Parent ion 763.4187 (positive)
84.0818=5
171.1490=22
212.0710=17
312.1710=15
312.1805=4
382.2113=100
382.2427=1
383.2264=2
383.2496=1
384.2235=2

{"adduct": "[2M+H]+", "formula": "C22H27N3O3", "fragments": "382.2113 C22H28N3O3+, 212.0710 C13H10NO2+, 171.1490 C9H19N2O+", "smiles": "CCCC(=O)NC1CCCN(C(=O)c2cc(-c3ccccc3)c(C)[nH]c2=O)C1", "instrument": "Bruker timsTOF Pro 2", "collision_energy": "20/40/60 eV combined", "ccs": "289.3"}
